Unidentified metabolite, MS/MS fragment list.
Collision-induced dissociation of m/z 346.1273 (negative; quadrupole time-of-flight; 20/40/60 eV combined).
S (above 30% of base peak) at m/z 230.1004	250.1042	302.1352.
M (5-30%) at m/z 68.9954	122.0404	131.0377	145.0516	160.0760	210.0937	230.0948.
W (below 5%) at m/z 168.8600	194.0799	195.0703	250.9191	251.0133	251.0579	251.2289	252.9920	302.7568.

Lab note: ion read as [M-H]-, so M = 346.1273 + 1.0073 = 347.1346 Da.
Formula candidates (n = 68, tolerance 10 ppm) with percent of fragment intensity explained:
C16H20F3NO4 +0.4 ppm, 95%
C11H18FN7O5 -2.2 ppm, 93%
C19H22FNO2S -2.7 ppm, 91%
C19H19F2NO3 +3.7 ppm, 94%
Anyone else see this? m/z 68.9954 fits CF3- from C16H20F3NO4 but nothing from C19H19F2NO3.
Of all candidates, C16H20F3NO4 explains the product ions best (+0.4 ppm, RDBE 6).
Subformula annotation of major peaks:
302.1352 C15H19F3NO2-, loss of carbon dioxide (CO2)
250.1042 C14H14F2NO-, loss of C2H5FO3
230.0948 C14H14O3-, loss of C2H5F3NO
160.0760 C10H10NO-, loss of C6H9F3O3
68.9954 CF3-, loss of C15H19NO4
Give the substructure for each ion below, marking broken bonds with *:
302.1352 *C(c1cccc(OC)c1)N1CCC(OC)(C(F)(F)F)CC1
68.9954 *C(F)(F)F
It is 2-[4-methoxy-4-(trifluoromethyl)piperidin-1-yl]-2-(3-methoxyphenyl)acetic acid, C16H20F3NO4; SMILES string COc1cccc(C(C(=O)O)N2CCC(OC)(C(F)(F)F)CC2)c1.
